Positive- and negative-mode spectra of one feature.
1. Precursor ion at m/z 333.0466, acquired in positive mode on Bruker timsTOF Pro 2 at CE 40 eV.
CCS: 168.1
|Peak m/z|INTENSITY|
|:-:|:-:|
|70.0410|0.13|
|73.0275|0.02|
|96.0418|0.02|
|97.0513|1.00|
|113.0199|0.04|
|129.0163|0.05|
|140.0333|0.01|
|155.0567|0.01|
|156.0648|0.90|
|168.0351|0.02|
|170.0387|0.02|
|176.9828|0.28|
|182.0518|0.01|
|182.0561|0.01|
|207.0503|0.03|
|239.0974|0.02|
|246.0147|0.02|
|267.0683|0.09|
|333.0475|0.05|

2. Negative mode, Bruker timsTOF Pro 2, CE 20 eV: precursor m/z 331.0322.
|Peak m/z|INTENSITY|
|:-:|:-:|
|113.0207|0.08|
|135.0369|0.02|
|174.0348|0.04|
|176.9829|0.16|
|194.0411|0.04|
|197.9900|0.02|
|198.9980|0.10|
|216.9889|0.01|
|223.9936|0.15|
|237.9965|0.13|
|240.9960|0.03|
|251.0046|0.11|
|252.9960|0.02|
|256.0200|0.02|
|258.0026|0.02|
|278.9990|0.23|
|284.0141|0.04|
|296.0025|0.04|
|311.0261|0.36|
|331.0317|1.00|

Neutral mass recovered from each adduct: 332.0393 from 333.0466 as [M+H]+; 332.0395 from 331.0322 as [M-H]-.
1. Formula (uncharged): C11H10F2N4O4S
2. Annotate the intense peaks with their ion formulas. from the [M+H]+ precursor, 176.9828 C6H3F2O2S+, 113.0199 C6H3F2+, 97.0513 C3H5N4+, 70.0410 C2H4N3+
3. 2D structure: COC(=O)Cn1cnc(NS(=O)(=O)c2ccc(F)cc2F)n1
